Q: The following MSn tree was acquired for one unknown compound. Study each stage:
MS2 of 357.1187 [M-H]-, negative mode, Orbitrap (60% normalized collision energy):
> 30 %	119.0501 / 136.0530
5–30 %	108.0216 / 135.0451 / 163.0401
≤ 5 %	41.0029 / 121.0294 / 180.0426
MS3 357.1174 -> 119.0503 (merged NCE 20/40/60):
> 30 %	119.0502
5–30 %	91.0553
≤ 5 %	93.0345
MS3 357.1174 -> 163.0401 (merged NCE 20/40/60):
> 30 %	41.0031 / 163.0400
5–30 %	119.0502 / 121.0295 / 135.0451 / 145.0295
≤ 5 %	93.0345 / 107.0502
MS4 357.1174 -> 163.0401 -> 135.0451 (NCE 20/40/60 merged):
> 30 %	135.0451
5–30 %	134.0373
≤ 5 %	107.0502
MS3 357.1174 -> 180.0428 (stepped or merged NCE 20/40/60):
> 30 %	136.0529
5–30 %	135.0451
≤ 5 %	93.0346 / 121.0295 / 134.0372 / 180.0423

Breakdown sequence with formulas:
C16H21O9- -(C8H14O8)-> C8H7O-
C16H21O9- -(C7H14O6)-> C9H7O3- -(CO)-> C8H7O2-
C16H21O9- -(C7H13O5)-> C9H8O4-
Formula: C16H22O9
Smiles: COc1c(CCC(=O)O)cccc1OC1OC(CO)C(O)C(O)C1O
